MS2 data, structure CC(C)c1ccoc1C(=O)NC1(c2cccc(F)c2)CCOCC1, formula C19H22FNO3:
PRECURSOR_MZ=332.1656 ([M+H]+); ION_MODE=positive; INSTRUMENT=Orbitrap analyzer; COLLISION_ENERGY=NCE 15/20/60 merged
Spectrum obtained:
91.0539 ... 7
109.0446 ... 22
137.0596 ... 20
146.0525 ... 6
149.0760 ... 11
154.0860 ... 100
161.0759 ... 7
179.0866 ... 32
